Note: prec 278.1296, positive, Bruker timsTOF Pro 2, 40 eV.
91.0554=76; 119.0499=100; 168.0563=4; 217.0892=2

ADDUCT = [M+H]+
FORMULA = C17H15N3O
SMILES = [nH]1cc(NC(=O)c2ccc(C)cc2)c(-c2ccccc2)n1
